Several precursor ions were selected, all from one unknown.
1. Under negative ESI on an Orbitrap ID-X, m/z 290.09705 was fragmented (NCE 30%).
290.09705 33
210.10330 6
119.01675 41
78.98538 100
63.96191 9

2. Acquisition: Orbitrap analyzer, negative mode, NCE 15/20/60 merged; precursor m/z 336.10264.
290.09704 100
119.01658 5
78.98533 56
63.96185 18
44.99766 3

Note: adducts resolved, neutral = 291.1043 from 290.09705 as [M-H]-; 291.1044 from 336.10264 as [M+HCOO]-.
1. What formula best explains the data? C14H17N3O2S
2. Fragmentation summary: from the [M+HCOO]- precursor, 290.09704 C14H16N3O2S-; 119.01658 C4H7O2S-; 78.98533 CH3O2S-; 63.96185 O2S-
3. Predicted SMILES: Cc1ccc2ncnc(NCC3(S(C)(=O)=O)CC3)c2c1
